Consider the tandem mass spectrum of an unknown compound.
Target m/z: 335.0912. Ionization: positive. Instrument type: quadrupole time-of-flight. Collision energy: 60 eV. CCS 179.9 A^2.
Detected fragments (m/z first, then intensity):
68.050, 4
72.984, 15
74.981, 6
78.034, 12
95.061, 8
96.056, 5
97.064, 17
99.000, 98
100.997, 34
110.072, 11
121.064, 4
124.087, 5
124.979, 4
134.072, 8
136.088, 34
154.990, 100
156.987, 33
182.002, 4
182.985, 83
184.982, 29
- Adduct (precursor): [M+H]+
- Deduce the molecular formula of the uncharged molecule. C15H15ClN4O3
- Assigned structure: Cc1nnc2n1CC(NC(=O)c1cc(Cl)c3c(c1)OCO3)CC2
